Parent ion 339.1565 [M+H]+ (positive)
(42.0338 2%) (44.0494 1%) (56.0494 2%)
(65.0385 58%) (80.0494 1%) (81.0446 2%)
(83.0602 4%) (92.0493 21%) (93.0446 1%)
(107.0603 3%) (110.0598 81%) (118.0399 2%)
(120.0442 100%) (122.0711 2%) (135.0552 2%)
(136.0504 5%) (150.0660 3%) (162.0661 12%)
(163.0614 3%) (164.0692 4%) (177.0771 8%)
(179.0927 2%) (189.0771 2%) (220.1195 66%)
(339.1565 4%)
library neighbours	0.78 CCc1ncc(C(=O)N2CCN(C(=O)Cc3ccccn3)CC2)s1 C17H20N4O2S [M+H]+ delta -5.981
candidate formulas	C17H18N6O2 (+0.3 ppm), C19H21F3O2 (-0.4 ppm), C9H19F5N6O2 (+0.8 ppm), C14H22ClF3N4 (+2.1 ppm), C12H21F3N6S (-2.4 ppm); 28 CHNOPSFCl formulas within 5 ppm
formula	C17H18N6O2
fragments	220.1195 C10H14N5O+, 120.0442 C7H6NO+, 110.0598 C6H8NO+
groups	amide; pyridine; piperazine; pyrimidine
smiles	Cc1noc2ncnc(N3CCN(C(=O)Cc4ccccn4)CC3)c12
instrument	Orbitrap ID-X, MSn scans merged into one pseudo-MS2
collision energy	NCE 20/30/40/60 merged
